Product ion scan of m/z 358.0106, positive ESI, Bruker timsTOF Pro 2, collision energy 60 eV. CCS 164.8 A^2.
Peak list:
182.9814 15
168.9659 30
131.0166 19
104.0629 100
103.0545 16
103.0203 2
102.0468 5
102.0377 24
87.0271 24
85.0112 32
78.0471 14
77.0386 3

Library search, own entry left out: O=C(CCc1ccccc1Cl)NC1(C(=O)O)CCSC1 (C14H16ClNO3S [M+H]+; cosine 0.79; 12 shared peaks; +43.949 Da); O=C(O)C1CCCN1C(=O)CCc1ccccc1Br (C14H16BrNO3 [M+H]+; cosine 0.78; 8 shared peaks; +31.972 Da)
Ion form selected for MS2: [M+H]+
Identify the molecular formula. C14H16BrNO3S
Motif-indicating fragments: 77.0386 = phenyl
What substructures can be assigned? carboxylic acid; amide; thioether; benzene ring; aryl bromide
Annotated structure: O=C(O)C1(NC(=O)CCc2cccc(Br)c2)CCSC1
